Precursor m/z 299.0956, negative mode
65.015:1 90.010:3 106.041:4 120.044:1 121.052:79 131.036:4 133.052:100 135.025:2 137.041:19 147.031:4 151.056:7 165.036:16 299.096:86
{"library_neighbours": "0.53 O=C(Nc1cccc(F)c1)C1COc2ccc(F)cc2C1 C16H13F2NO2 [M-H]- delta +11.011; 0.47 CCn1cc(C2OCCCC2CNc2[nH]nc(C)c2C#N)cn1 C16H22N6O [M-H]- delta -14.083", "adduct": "[M-H]-", "formula": "C15H13FN4O2", "fragments": "165.036 C9H6FO2-, 151.056 C9H8FO-, 147.031 C6H3N4O-, 137.041 C8H6FO-, 133.052 C6H5N4-, 131.036 C6H3N4-, 121.052 C5H5N4-, 106.041 C5H4N3-", "name": "N-(4-cyano-3-methyl-1H-pyrazol-5-yl)-6-fluoro-3,4-dihydro-2H-1-benzopyran-3-carboxamide", "smiles": "Cc1n[nH]c(NC(=O)C2COc3ccc(F)cc3C2)c1C#N", "instrument": "Bruker timsTOF Pro 2", "collision_energy": "20/40/60 eV combined", "ccs": "169.3"}
